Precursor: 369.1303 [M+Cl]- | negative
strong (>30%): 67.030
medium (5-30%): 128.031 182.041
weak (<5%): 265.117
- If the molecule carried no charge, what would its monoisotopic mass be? 334.1605
- Based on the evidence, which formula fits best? C17H20F2N4O
- For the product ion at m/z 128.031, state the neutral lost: C11H16ClN3O
- Structure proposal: c1cc(NC(=O)C(C)N2CCCC(n3cccn3)C2)cc(F)c1F
- Instrument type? Orbitrap ID-X
- CE: 60% (normalized)
